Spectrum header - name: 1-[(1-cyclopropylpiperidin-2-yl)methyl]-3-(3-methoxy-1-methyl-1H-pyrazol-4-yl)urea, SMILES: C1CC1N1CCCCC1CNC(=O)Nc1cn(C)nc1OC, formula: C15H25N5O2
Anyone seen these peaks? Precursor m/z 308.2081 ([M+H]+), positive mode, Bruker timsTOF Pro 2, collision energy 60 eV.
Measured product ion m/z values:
77.039 / 54 "C6H5+"
79.055 / 100 "C6H7+"
81.070 / 64 "C6H9+"
82.066 / 13 "C5H8N+"
84.082 / 43 "C5H10N+"
94.065 / 18 "C6H8N+"
96.082 / 35 "C6H10N+"
98.097 / 39 "C6H12N+"
108.081 / 11 "C7H10N+"
110.097 / 27 "C7H12N+"
113.059 / 17
126.067 / 36 "C5H8N3O+"
138.128 / 37 "C9H16N+"
139.038 / 47 "C5H5N3O2+"
139.087 / 13 "C7H11N2O+"
154.061 / 15 "C6H8N3O2+"
Ion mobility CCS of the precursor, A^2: 174.5
